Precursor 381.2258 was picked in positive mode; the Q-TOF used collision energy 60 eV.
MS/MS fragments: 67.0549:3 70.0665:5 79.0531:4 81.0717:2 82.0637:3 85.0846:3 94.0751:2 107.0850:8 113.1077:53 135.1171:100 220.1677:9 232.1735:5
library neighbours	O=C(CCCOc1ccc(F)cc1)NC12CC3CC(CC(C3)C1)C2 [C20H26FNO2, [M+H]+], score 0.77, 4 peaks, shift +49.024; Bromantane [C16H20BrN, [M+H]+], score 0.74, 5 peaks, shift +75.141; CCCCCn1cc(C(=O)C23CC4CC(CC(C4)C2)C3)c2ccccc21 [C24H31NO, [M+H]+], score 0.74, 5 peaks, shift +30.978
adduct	[M+Na]+
formula	C20H30N4O2
rdbe	8
smiles	Cc1nc(CN2CCCN(C(=O)C3C4CC5CC(C4)CC3C5)CC2)no1
